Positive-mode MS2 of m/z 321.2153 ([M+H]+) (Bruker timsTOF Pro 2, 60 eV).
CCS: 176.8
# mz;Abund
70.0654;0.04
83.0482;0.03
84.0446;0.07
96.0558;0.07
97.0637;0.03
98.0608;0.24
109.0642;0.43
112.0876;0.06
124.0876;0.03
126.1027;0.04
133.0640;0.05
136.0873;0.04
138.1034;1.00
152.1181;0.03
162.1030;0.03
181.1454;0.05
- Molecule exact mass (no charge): 320.2073
- Assigned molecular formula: C14H24N8O
- Formula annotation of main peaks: 181.1454 C9H17N4+, 138.1034 C7H12N3+, 136.0873 C7H10N3+, 112.0876 C5H10N3+, 98.0608 C5H8NO+, 96.0558 C4H6N3+, 84.0446 C4H6NO+, 70.0654 C4H8N+
- Predicted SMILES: CCCc1n[nH]c(C2CN(Cc3nnnn3CCC)CCO2)n1
